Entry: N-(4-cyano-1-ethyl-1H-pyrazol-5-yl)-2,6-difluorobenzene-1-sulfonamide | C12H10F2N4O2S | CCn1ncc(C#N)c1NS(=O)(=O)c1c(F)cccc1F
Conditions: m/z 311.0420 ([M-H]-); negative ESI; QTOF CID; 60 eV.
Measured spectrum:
73.009 14 C6H-
82.961 5
89.003 16
90.010 79 C4N3-
91.018 13
91.030 6 C5H3N2-
92.026 59
93.015 100 C6H2F-
106.029 5
113.021 17 C6H3F2-
119.037 37 C5H3N4-
129.016 19
178.028 5
185.039 5
198.035 8
211.041 7
Collision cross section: 158.6
